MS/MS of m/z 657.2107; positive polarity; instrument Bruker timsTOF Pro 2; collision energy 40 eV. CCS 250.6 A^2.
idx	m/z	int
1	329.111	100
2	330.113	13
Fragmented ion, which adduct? [2M+H]+
Deduce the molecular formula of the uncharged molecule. C13H20N4O2S2
What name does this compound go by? 1-(2-methylpropyl)-N-(4-propyl-1,3-thiazol-2-yl)-1H-imidazole-4-sulfonamide
Structure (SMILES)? CCCc1csc(NS(=O)(=O)c2cn(CC(C)C)cn2)n1
